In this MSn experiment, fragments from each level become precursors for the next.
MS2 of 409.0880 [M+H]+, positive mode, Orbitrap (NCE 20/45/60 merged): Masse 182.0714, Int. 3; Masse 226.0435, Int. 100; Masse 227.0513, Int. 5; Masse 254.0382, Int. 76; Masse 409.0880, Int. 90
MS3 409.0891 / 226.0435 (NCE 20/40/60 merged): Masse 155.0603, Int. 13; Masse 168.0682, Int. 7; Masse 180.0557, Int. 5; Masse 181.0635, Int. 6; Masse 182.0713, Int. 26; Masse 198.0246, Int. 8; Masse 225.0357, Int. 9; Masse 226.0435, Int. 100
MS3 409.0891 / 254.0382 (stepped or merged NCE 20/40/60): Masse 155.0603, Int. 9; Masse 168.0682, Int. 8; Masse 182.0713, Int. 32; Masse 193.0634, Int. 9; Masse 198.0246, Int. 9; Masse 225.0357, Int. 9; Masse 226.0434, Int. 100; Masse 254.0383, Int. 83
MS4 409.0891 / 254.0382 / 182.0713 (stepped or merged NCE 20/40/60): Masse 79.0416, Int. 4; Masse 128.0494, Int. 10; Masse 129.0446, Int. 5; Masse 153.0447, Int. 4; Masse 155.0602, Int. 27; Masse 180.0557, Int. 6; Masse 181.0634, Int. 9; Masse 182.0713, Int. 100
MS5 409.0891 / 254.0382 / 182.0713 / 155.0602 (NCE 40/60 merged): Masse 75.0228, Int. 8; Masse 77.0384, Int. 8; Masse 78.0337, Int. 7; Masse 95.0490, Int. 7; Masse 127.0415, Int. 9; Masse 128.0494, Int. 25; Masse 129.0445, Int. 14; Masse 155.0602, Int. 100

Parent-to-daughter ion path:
C21H18ClN4OS+, minus C9H10ClNO gives C12H8N3S+
C21H18ClN4OS+, minus C8H10ClN gives C13H8N3OS+
1. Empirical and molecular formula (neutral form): C21H17ClN4OS
2. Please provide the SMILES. Nc1c(C(=O)NCCc2ccc(Cl)cc2)sc2nc(-c3ccncc3)ccc12
3. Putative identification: 3-amino-N-[2-(4-chlorophenyl)ethyl]-6-pyridin-4-ylthieno[2,3-b]pyridine-2-carboxamide
